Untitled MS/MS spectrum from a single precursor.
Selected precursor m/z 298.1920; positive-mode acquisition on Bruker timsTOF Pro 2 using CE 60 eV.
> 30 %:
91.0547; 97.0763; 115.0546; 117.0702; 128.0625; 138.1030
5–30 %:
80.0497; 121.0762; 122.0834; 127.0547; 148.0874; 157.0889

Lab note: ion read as [M+H]+, so M = 298.1920 - 1.0073 = 297.1847 Da.
The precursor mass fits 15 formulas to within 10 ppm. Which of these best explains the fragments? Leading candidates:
C15H24FN3O2 -1.8 ppm, 74%
C18H23N3O +2.1 ppm, 100%
C11H20FN9 +7.2 ppm, 97%
The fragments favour C18H23N3O (+2.1 ppm; RDBE 9).
Annotated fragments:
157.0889 C11H11N+, loss of C7H13N2O
138.1030 C7H12N3+, loss of C11H12O
128.0625 C10H8+, loss of C8H16N3O
122.0834 C7H10N2+, loss of C11H14NO
117.0702 C9H9+, loss of C9H15N3O
115.0546 C9H7+, loss of C9H17N3O
91.0547 C7H7+, loss of C11H17N3O
Fragment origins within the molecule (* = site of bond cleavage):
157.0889 *NCC1(c2ccccc2)CC(*)C1
138.1030 *Nc1nc(C)nc(C)c1C
128.0625 *C1CC(*)(c2ccccc2)C1
122.0834 *c1nc(C)nc(C)c1C
Record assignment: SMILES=Cc1nc(C)c(C)c(NCC2(c3ccccc3)CC(O)C2)n1; formula=C18H23N3O
This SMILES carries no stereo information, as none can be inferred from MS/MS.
